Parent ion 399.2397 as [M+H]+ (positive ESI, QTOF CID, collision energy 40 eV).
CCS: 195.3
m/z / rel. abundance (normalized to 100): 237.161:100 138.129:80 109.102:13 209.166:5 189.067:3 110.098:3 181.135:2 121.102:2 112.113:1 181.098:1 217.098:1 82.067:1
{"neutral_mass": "398.2318", "formula": "C22H30N4O3", "smiles": "CCOc1ccc(-c2noc(CCC(=O)N3CCC4(CCNCC4)CC3)n2)cc1"}
